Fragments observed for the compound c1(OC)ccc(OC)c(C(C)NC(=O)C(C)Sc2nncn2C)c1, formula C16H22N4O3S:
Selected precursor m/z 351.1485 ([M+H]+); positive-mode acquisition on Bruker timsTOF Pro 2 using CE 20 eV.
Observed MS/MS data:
m/z: 351.149,189.062,187.065,170.039,165.092,150.068
Height: 0.04,0.02,0.33,0.22,1.00,0.04
assignment: C16H23N4O3S+,C11H11NS+,C6H11N4OS+,C6H8N3OS+,C10H13O2+,-
